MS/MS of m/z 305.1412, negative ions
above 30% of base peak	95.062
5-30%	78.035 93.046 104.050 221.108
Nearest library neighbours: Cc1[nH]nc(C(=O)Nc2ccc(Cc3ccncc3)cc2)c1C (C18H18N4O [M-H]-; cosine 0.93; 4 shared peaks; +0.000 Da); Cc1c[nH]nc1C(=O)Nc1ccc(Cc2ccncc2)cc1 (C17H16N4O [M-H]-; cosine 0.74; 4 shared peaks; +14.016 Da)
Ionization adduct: [M-H-H2O]-
Neutral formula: C18H20N4O2
What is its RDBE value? 11
Anyone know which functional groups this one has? amide, methoxy, benzene ring, indole, pyrrolidine, imidazole
Enter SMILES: COc1ccc2[nH]cc(CC(=O)N3CCCC3c3ncc[nH]3)c2c1
Which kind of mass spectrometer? Bruker timsTOF Pro 2
CE: 60 eV
Collision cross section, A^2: 184.7
